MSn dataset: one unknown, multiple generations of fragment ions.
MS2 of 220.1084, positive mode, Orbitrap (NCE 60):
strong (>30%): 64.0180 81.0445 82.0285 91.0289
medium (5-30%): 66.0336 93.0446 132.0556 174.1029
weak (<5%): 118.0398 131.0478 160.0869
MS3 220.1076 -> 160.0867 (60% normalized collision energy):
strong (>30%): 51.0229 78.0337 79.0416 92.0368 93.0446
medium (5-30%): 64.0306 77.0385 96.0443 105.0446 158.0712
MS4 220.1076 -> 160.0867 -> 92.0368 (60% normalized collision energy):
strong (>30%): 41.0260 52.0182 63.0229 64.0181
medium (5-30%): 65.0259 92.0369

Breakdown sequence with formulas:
C11H14N3O2+ -(C2H4O2)-> C9H10N3+
1. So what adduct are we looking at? [M+H]+
2. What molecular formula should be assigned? C11H13N3O2
3. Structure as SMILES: CC(C)Cc1nnc2c(C(=O)O)cccn12
